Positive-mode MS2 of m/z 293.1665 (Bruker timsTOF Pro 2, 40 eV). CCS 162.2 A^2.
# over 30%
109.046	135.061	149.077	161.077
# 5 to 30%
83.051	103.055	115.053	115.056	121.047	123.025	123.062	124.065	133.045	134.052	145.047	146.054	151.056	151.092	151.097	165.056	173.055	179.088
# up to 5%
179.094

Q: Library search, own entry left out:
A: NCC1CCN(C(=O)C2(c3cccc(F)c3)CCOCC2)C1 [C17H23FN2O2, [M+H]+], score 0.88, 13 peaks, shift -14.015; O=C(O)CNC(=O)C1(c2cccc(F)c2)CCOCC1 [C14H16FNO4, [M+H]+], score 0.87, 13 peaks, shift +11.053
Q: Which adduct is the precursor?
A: [M+H]+
Q: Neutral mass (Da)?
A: 292.1587
Q: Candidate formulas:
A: C17H25O2P (0.0 ppm), C16H21FN2O2 (+1.8 ppm), C13H22F2N2O3 (-2.1 ppm), C9H18F2N8O (+7.1 ppm); 14 CHNOPSFCl formulas within 10 ppm
Q: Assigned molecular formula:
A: C16H21FN2O2
Q: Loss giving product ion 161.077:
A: C5H12N2O2
Q: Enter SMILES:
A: NC1CCN(C(=O)C2(c3cccc(F)c3)CCOCC2)C1
